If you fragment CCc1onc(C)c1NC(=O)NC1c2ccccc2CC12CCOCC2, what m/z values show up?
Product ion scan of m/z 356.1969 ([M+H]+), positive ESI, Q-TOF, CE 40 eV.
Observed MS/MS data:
* 91.0555;2 <C7H7+>
* 115.0551;4 <C9H7+>
* 117.0706;8 <C9H9+>
* 127.0550;3 <C10H7+>
* 128.0627;19 <C10H8+>
* 129.0702;13 <C10H9+>
* 131.0863;13 <C10H11+>
* 141.0705;18 <C11H9+>
* 143.0861;100 <C11H11+>
* 145.1015;5 <C11H13+>
* 154.0781;12 <C12H10+>
* 157.1016;5 <C12H13+>
* 159.0815;3 <C11H11O+>
* 169.1019;21 <C13H13+>
* 187.1123;6 <C13H15O+>
CCS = 182.8
